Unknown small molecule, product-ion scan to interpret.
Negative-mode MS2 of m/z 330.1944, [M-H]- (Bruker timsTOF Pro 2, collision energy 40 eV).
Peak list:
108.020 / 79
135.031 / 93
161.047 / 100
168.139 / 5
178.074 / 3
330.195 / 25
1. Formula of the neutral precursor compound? C17H25N5O2
2. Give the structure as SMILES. CC(NC(=O)CCCC1CCCCC1)c1nnc2c(=O)[nH]ccn12
